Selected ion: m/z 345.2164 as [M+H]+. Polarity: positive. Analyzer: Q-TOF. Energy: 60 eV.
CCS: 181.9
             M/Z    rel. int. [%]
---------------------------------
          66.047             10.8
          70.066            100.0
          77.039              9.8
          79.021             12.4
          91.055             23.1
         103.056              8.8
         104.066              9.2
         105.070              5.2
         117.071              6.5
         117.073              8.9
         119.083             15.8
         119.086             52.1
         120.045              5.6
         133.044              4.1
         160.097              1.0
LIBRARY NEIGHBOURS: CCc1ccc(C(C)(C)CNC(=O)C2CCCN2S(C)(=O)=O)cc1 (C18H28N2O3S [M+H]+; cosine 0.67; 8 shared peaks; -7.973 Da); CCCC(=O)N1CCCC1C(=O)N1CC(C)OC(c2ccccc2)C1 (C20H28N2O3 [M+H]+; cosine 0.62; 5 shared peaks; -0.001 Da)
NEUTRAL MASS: 344.2100
FORMULA: C20H28N2O3
PRECURSOR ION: C20H29N2O3+
NAME: 3-(2-methylphenyl)-1-[2-(morpholine-4-carbonyl)pyrrolidin-1-yl]butan-1-one
SMILES: Cc1ccccc1C(C)CC(=O)N1CCCC1C(=O)N1CCOCC1
